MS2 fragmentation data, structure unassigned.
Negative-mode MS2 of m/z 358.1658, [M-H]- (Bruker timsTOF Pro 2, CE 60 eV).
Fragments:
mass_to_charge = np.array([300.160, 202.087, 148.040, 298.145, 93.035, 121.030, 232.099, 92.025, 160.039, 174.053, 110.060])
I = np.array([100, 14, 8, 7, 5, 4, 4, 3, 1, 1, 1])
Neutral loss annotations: C2H4O2 (acetic acid) to 298.145. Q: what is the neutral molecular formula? C20H25NO5. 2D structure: O=C(O)COc1cccc(C(=O)N2CC3(CCOCC3)C3CCCC32)c1. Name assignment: rac-2-(3-{[(3aR,6aR)-hexahydro-1H-spiro[cyclopenta[b]pyrrole-3,4'-oxan]-1-yl]carbonyl}phenoxy)acetic acid.
